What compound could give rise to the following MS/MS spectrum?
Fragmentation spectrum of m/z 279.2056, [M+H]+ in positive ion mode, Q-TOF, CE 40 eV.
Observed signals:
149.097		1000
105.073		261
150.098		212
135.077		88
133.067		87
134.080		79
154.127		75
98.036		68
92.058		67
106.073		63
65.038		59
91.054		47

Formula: C16H26N2O2
Name: 2-amino-N-[(4-methoxy-3,5-dimethylphenyl)methyl]-N,3-dimethylbutanamide
Smiles: COc1c(C)cc(CN(C)C(=O)C(N)C(C)C)cc1C
